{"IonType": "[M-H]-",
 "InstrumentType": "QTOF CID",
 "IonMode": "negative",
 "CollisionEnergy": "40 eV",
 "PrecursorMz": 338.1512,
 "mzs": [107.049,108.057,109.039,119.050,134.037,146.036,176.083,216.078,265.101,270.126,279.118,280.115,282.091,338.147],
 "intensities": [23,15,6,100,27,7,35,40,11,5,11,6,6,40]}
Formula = C19H21N3O3
Rdbe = 11
Groups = amide; methoxy; benzene ring; pyridine
Smiles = COc1ccc(CCC(=O)Nc2ccc(NC(=O)C3CC3)nc2)cc1
